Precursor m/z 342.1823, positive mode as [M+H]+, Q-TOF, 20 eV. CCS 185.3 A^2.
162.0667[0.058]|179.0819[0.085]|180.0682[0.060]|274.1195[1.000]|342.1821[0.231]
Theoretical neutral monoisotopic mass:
341.1739
Best-fit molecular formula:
C19H23N3O3
Candidate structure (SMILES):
O=C(c1coc(C2CCOCC2)n1)N(c1ccccn1)C1CCCC1
